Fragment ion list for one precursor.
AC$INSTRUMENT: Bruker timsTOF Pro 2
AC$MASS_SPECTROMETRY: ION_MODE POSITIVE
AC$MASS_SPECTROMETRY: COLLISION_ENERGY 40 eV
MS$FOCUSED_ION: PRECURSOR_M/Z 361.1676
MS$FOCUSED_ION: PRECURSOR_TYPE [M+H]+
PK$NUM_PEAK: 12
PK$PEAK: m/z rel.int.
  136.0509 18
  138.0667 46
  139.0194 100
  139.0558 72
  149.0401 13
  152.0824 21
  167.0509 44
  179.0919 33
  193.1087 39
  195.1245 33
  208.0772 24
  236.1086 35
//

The [M+H]+ assignment implies a neutral mass of 361.1676 - 1.0073 = 360.1603 Da.
Mass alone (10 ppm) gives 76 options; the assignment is C18H21FN4O3, error +1.5 ppm, RDBE 10.
Which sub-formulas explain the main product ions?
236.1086 C13H15FNO2+, loss of C5H7N3O
208.0772 C11H11FNO2+, loss of C7H11N3O
195.1245 C9H15N4O+, loss of C9H7FO2
193.1087 C9H13N4O+, loss of C9H9FO2
179.0919 C8H11N4O+, loss of C10H11FO2
167.0509 C9H8FO2+, loss of C9H14N4O
139.0558 C8H8FO+, loss of C10H14N4O2
139.0194 C7H4FO2+, loss of C11H18N4O
138.0667 C6H8N3O+, loss of C12H14FNO2
Structural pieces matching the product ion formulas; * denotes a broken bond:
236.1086 *CCN(CC*)C(=O)c1cccc(F)c1OCC
195.1245 *N1CCN(c2cc(OC)ncn2)CC1
193.1087 *N1CCN(c2cc(OC)ncn2)CC1
179.0919 *Oc1cc(N2CCN(*)CC2)ncn1
Verdict: CCOc1c(F)cccc1C(=O)N1CCN(c2cc(OC)ncn2)CC1 (formula C18H21FN4O3).
